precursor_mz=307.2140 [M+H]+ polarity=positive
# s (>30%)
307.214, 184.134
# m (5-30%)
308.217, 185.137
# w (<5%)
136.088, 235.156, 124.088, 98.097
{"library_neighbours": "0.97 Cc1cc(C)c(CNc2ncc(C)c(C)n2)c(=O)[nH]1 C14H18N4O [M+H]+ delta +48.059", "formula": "C16H26N4O2", "fragments": "235.156 C12H19N4O+, 184.134 C10H18NO2+, 136.088 C7H10N3+", "smiles": "Cn1c(CN2CC(C)(C)OC3(CCOC3)C2)nnc1C1CC1", "name": "9-[(5-cyclopropyl-4-methyl-4H-1,2,4-triazol-3-yl)methyl]-7,7-dimethyl-2,6-dioxa-9-azaspiro[4.5]decane", "instrument": "Bruker timsTOF Pro 2", "collision_energy": "20 eV", "ccs": "177.1"}
